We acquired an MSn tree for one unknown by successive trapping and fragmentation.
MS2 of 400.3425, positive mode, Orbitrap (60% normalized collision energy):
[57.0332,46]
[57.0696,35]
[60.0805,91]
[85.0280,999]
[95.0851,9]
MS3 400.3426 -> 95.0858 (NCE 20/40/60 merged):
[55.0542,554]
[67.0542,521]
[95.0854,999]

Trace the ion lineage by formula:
C23H46NO4+ -(C16H35NO4)-> C7H11+
{"adduct": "[M]+", "formula": "C23H46NO4+", "np_class": "Fatty acids > Fatty esters", "smiles": "CCCCCCCCCCCCCCCC(=O)OC(CC(=O)O)C[N+](C)(C)C", "name": "Palmitoylcarnitine", "reported_from": "Homo sapiens"}
